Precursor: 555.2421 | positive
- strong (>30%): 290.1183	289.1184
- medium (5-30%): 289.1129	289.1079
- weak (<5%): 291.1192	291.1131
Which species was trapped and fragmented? [2M+Na]+. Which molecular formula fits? C13H18N2O4. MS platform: Bruker timsTOF Pro 2. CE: 20 eV. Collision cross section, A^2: 233.3.
